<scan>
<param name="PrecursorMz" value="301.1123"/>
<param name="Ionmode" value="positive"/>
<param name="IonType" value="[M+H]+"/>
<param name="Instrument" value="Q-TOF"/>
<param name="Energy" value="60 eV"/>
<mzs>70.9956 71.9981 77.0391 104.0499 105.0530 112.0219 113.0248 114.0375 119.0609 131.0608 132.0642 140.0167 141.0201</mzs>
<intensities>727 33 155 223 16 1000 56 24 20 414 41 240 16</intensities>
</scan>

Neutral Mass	300.1045
Formula	C15H16N4OS
Fragments	140.0167 C6H6NOS+, 131.0608 C8H7N2+, 112.0219 C5H6NS+
Rdbe	10
Smiles	Cc1nc(C)c(C(=O)N(C)Cc2nc3ccccc3[nH]2)s1
